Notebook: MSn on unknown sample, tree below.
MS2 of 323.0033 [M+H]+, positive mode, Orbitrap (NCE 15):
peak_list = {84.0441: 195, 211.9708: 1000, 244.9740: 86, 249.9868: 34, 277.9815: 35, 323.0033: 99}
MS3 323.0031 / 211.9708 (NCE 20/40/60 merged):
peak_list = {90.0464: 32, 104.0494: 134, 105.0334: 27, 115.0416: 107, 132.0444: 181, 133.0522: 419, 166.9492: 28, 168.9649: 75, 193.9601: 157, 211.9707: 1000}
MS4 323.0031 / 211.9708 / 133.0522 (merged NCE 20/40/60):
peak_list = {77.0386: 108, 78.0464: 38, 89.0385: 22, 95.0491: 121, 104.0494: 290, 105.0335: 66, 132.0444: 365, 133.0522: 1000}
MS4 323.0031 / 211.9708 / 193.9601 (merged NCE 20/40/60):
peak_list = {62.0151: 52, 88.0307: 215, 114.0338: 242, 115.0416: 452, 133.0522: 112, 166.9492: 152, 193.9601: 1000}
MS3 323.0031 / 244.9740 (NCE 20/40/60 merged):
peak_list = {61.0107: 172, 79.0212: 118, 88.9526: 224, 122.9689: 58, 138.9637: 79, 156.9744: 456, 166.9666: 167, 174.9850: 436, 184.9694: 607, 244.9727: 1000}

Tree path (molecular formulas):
C13H12BrN2O3+, minus C5H5NO2 gives C8H7BrNO+, minus Br gives C8H7NO+
C13H12BrN2O3+, minus C5H5NO2 gives C8H7BrNO+, minus H2O gives C8H5BrN+
What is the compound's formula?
C13H11BrN2O3
Q: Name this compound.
3-(4-Bromo-1-oxoisoindolin-2-yl)piperidine-2,6-dione
Top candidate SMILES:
c12c(Br)cccc1C(=O)N(C1CCC(=O)NC1=O)C2
